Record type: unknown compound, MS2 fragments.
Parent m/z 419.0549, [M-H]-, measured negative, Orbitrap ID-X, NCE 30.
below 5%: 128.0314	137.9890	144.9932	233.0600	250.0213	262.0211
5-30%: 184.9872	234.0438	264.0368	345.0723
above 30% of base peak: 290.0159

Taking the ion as [M-H]-, the neutral mass is 419.0549 + 1.0073 = 420.0622 Da.
formula_candidates=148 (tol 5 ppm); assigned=C19H15ClF2N4OS; error=-0.3 ppm; rdbe=13
Annotated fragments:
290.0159 C13H9ClN3OS-, loss of C6H5F2N
264.0368 C12H11ClN3S-, loss of C7H3F2NO
262.0211 C12H9ClN3S-, loss of C7H5F2NO
250.0213 C11H9ClN3S-, loss of C8H5F2NO
128.0314 C6H4F2N-, loss of C13H10ClN3OS
Parts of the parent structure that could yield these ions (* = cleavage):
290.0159 *C(=O)CSc1cc(NCc2ccc(Cl)cc2)ncn1
264.0368 *CSc1cc(NCc2ccc(Cl)cc2)ncn1
262.0211 *CSc1cc(NCc2ccc(Cl)cc2)ncn1
250.0213 *Sc1cc(NCc2ccc(Cl)cc2)ncn1
What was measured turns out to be O=C(CSc1cc(NCc2ccc(Cl)cc2)ncn1)Nc1cc(F)ccc1F, i.e. C19H15ClF2N4OS.
